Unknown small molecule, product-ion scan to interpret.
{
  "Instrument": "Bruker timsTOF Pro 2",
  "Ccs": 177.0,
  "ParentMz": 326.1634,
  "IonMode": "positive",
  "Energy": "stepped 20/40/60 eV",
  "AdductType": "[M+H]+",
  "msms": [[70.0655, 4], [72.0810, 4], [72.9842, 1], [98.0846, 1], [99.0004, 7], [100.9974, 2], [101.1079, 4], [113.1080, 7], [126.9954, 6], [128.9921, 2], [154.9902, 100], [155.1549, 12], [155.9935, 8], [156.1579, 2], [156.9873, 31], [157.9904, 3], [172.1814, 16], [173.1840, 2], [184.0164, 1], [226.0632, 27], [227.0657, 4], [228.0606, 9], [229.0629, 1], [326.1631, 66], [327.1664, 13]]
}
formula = C16H24ClN3O2
groups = amide; phenol; tertiary amine; benzene ring; piperazine; aryl chloride
smiles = CN1CCN(CC(C)CNC(=O)c2ccc(Cl)cc2O)CC1
name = 4-chloro-2-hydroxy-N-[2-methyl-3-(4-methylpiperazin-1-yl)propyl]benzamide
